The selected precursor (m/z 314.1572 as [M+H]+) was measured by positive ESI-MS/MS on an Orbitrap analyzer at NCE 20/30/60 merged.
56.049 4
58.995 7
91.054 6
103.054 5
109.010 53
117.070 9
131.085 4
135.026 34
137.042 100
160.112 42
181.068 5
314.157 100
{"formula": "C19H23NOS", "fragments": "160.112 C11H14N+, 137.042 C8H9S+, 135.026 C8H7S+, 117.070 C9H9+, 109.010 C6H5S+", "diagnostic_ions": "91.054 = benzyl/tropylium", "smiles": "c1ccc(SCCOCCN2CCc3ccccc3C2)cc1", "name": "2-(3,4-dihydro-2(1H)-isoquinolinyl)ethyl 2-(phenylsulfanyl)ethyl ether"}
